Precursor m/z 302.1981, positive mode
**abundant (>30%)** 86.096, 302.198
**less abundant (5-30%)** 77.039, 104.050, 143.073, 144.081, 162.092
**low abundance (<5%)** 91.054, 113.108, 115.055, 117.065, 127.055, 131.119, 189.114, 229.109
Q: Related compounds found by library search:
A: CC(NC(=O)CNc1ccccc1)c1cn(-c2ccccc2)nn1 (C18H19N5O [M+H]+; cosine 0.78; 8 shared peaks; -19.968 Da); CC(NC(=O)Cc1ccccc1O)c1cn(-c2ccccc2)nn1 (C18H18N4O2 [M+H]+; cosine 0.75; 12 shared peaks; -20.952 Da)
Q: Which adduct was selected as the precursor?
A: [M+H]+
Q: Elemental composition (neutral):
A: C16H23N5O
Q: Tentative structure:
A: CC(NC(=O)CN(C)C(C)C)c1cn(-c2ccccc2)nn1
Q: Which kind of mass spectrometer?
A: Bruker timsTOF Pro 2
Q: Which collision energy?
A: stepped 20/40/60 eV
Q: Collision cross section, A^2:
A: 177.9
